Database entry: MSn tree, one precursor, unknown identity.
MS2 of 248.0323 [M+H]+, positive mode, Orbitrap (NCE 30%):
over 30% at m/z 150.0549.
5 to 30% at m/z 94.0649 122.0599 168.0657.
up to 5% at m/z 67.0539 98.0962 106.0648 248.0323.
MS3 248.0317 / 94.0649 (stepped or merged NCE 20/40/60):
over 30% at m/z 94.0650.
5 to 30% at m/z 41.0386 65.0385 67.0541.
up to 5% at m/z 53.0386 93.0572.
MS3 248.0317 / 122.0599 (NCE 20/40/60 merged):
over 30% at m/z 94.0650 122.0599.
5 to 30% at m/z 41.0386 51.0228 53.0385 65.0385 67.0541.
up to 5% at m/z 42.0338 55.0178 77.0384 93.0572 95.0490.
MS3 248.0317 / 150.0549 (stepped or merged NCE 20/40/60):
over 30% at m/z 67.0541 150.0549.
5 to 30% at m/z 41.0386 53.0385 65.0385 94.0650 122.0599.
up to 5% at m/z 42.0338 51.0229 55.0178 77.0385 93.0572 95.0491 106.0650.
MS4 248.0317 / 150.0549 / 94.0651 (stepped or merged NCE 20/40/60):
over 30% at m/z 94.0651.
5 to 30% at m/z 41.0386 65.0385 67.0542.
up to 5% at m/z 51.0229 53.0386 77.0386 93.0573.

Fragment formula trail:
C8H11NO6P+, minus C2H3O6P gives C6H8N+
C8H11NO6P+, minus CH3O5P gives C7H8NO+
C8H11NO6P+, minus H3O4P gives C8H8NO2+, minus C2O2 gives C6H8N+
Question: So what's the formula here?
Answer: C8H10NO6P
Question: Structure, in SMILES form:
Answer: Cc1ncc(COP(=O)(O)O)c(C=O)c1O
Question: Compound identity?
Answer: pyridoxal phosphate
